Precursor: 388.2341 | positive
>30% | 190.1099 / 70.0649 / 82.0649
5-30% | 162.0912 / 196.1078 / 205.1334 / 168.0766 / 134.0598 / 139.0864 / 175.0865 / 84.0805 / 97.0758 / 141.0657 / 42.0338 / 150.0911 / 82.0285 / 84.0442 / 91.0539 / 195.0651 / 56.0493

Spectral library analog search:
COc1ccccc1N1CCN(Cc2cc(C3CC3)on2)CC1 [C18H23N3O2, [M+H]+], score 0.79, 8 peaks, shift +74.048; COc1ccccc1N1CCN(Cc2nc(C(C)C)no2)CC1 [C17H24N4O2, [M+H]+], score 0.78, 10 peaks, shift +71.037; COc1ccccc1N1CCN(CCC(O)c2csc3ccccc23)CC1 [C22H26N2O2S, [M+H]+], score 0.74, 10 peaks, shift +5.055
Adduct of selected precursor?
[M+H]+
Which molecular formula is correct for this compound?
C20H29N5O3
Which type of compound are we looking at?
Diazinanes / Piperazines
Enter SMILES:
C(CCN1CCN(c2ccccc2OC)CC1)Nc1cc(=O)n(C)c(=O)n1C
What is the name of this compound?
urapidil
Instrument:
Orbitrap ID-X
Energy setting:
60% (normalized)
